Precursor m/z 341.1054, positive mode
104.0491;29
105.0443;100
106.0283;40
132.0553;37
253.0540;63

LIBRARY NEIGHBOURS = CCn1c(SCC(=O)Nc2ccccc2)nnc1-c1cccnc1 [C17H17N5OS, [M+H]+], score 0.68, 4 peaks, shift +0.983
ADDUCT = [M+H]+
CANDIDATE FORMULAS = C13H22Cl2F4O (-0.8 ppm), C17H16N4O2S (-3.7 ppm), C15H10F2N8 (-4.5 ppm); 44 CHNOPSFCl formulas within 5 ppm
FORMULA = C17H16N4O2S
SMILES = c1cccc(-n2c(SCC(=O)OCC)nnc2-c2cccnc2)c1
INSTRUMENT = Orbitrap ID-X
COLLISION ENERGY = 60% (normalized)
